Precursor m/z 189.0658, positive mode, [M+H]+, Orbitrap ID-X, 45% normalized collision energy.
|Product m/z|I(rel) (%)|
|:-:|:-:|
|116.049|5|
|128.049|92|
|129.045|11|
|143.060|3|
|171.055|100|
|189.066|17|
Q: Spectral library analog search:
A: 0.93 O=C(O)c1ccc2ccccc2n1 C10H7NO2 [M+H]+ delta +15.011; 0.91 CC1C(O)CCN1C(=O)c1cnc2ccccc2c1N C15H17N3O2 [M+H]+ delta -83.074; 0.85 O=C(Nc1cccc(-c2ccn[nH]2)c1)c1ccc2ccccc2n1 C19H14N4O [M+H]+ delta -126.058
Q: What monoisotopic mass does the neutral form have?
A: 188.0586
Q: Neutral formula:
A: C10H8N2O2
Q: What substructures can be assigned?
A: carboxylic acid, benzene ring, pyridine
Q: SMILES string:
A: Nc1c(C(=O)O)cnc2ccccc12
